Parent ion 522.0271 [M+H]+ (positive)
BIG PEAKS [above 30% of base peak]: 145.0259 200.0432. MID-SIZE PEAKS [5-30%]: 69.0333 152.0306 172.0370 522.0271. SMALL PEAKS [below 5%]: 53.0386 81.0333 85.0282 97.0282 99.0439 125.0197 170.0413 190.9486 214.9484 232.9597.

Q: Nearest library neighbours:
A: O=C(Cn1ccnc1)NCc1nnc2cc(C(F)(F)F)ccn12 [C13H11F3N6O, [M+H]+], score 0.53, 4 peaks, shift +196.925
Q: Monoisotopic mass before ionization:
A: 521.0191
Q: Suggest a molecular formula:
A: C20H16Cl2F3N3O4S
Q: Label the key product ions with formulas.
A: 190.9486 C7H5Cl2S+, 99.0439 C5H7O2+, 97.0282 C5H5O2+, 85.0282 C4H5O2+, 69.0333 C4H5O+
Q: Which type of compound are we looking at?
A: Organoheterocyclic compounds > Azoles > Triazoles
Q: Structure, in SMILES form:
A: OCC1OC(Sc2ccc(Cl)c(Cl)c2)C(O)C(n2cc(-c3cc(F)c(F)c(F)c3)nn2)C1O
Q: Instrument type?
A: Orbitrap ID-X
Q: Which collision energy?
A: stepped or merged NCE 20/30/60
